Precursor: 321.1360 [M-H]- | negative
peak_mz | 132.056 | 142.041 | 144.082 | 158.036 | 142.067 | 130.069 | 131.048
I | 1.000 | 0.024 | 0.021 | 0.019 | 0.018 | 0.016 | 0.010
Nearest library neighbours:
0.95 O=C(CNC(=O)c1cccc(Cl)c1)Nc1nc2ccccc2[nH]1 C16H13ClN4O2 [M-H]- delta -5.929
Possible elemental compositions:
C18H18N4O2 (+0.9 ppm), C11H23FN6S2 (+7.2 ppm), C9H21F3N4O5 (-9.7 ppm); 40 CHNOPSFCl formulas within 10 ppm
Write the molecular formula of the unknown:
C18H18N4O2
Propose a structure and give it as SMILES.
Cc1ccc(C(=O)NCC(=O)Nc2nc3ccccc3[nH]2)cc1C
Identify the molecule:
N-(1H-1,3-benzodiazol-2-yl)-2-[(3,4-dimethylphenyl)formamido]acetamide
MS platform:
Bruker timsTOF Pro 2
Collision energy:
60 eV
CCS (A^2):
185.7
